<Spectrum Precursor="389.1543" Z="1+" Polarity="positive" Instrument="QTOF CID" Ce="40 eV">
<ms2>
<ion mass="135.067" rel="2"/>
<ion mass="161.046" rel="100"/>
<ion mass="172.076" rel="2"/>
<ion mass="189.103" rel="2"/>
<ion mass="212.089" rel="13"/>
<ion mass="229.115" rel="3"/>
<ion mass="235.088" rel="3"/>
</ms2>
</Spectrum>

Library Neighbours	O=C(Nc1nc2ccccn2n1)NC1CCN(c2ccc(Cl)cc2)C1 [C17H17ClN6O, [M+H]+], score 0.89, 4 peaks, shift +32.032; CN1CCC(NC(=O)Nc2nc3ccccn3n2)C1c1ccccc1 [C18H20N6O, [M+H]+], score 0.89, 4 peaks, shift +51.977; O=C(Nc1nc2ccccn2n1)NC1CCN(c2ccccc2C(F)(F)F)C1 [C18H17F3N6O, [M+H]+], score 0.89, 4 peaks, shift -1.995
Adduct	[M+H]+
Candidate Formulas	C13H21F5N6S (+0.4 ppm), C18H18F2N6O2 (+2.8 ppm), C10H23ClF2N10S (-3.7 ppm), C12H28N4O6S2 (+5.1 ppm), C20H27F3S2 (-9.3 ppm); 127 CHNOPSFCl formulas within 10 ppm
Formula	C18H18F2N6O2
Fragments	212.089 C11H12F2NO+
Groups	aniline nitrogen; urea; benzene ring; pyridine; pyrrolidine
Smiles	O=C(Nc1nc2ccccn2n1)NC1CCN(c2ccccc2OC(F)F)C1
